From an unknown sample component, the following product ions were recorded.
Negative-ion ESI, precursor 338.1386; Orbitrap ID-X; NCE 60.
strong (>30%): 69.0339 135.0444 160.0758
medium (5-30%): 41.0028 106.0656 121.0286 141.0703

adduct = [M-H]-
neutral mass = 339.1471
precursor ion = C20H20NO4-
fragments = 160.0758 C10H10NO-, 135.0444 C8H7O2-, 69.0339 C4H5O-
formula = C20H21NO4
rdbe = 11
groups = ester; amide; ketone; benzene ring
smiles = Cc1ccc(NC(=O)CCCC(=O)OCC(=O)c2ccccc2)cc1
